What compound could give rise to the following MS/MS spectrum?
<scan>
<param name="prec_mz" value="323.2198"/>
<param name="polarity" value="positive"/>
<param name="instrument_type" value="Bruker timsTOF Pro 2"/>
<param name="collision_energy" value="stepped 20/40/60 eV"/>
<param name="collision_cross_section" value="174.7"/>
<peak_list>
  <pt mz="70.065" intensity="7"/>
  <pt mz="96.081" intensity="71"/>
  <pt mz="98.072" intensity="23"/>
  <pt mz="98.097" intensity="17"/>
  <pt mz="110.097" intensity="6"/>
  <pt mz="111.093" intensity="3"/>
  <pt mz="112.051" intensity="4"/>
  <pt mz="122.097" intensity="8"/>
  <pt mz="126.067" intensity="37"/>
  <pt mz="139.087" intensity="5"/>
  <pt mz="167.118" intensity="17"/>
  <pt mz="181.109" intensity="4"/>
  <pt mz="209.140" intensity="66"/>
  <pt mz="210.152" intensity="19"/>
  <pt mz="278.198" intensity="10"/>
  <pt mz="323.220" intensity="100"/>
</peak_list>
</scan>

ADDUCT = [M+H]+
FORMULA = C15H26N6O2
SMILES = O=C(N)C1CCCN1C1CCN(Cc2nc(N(C)C)no2)CC1
